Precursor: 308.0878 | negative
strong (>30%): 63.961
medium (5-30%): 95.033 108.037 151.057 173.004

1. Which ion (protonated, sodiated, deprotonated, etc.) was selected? [M-H]-
2. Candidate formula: C14H16FN3O2S
3. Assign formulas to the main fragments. 63.961 O2S-
4. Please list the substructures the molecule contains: sulfonamide; benzene ring; pyridine; aryl fluoride
5. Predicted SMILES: CN(C)c1ncccc1NS(=O)(=O)Cc1ccc(F)cc1
6. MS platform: Bruker timsTOF Pro 2
7. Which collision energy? 40 eV
8. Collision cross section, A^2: 176.3
